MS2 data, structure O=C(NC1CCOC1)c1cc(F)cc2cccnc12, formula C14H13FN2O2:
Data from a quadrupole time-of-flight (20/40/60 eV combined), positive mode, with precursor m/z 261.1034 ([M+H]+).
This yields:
Mz = [174.0359, 261.1036, 146.0407, 173.0517, 126.0347, 154.0404, 119.0298, 99.0237, 100.0193, 243.0929]
abundance = [100, 72, 55, 35, 22, 7, 6, 6, 4, 2]
ion = ["C10H5FNO+", "C14H14FN2O2+", "C9H5FN+", "C10H6FN2+", "", "", "", "", "", "C14H12FN2O+"]
